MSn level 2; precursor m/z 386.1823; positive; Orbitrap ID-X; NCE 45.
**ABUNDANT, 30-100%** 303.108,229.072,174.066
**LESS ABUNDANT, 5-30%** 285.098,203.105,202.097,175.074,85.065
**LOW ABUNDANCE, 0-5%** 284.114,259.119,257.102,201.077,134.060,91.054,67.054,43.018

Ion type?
[M+H]+
Based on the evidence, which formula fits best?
C19H23N5O4
Structure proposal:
CCOc1ccc(N2CCn3c2nnc(C(=O)NCC2CCCO2)c3=O)cc1
